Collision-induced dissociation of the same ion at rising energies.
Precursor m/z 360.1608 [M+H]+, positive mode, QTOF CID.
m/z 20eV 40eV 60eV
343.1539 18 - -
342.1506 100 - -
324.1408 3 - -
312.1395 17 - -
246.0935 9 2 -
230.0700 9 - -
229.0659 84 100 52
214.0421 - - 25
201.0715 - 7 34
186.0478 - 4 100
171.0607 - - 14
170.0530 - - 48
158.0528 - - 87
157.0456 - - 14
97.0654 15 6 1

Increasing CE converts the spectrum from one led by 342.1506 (C20H21FNO3+) to one led by 186.0478 (C12H7FO+).
FRAGMENTS: 342.1506 C20H21FNO3+, 312.1395 C19H19FNO2+, 229.0659 C14H10FO2+, 214.0421 C13H7FO2+, 201.0715 C13H10FO+, 186.0478 C12H7FO+, 171.0607 C12H8F+, 170.0530 C12H7F+
FORMULA: C20H22FNO4
SMILES: COc1ccc(-c2ccc(C(=O)NCC3(O)CCOCC3)c(F)c2)cc1
